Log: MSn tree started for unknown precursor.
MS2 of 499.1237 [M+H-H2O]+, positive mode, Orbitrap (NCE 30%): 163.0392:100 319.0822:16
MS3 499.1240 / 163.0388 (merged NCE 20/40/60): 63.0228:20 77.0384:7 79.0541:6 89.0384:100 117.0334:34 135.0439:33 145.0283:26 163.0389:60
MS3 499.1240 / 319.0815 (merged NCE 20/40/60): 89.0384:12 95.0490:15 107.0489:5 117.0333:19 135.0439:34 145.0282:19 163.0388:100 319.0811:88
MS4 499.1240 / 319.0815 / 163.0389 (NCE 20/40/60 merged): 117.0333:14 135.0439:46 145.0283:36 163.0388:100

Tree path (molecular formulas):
C25H23O11+, minus C16H16O8 gives C9H7O3+
C25H23O11+, minus C9H8O4 gives C16H15O7+, minus C7H8O4 gives C9H7O3+
Q: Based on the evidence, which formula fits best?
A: C25H24O12
Q: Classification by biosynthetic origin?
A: Shikimates and Phenylpropanoids > Phenylpropanoids (C6-C3)
Q: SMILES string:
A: O=C(C=Cc1ccc(O)c(O)c1)OC1CC(O)(C(=O)O)CC(OC(=O)C=Cc2ccc(O)c(O)c2)C1O
Q: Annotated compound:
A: Dicaffeoylquinic acid
Q: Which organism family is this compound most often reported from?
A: Asteraceae
